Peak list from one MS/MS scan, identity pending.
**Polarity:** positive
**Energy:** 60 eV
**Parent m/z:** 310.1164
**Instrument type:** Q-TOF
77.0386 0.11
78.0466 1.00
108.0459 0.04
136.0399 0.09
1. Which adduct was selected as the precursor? [M+Na]+
2. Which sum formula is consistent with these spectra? C15H17N3O3
3. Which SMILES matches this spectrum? Cc1cc(CN(Cc2ccccc2[N+](=O)[O-])C2CC2)no1
4. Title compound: N-[(5-methyl-1,2-oxazol-3-yl)methyl]-N-[(2-nitrophenyl)methyl]cyclopropanamine
